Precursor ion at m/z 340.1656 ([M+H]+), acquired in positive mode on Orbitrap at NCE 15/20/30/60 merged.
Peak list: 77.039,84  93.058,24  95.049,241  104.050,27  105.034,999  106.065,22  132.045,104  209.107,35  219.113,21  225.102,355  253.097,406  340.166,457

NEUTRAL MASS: 339.1583
PRECURSOR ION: C19H22N3O3+
FRAGMENTS: 253.097 C15H13N2O2+, 225.102 C14H13N2O+, 105.034 C7H5O+
DIAGNOSTIC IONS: 105.034 = benzoyl; 77.039 = phenyl
FORMULA: C19H21N3O3
RDBE: 11
GROUPS: amide, benzene ring, pyridine
SMILES: C(=O)(NC1CCOC1)C(Cc1cccnc1)NC(=O)c1ccccc1
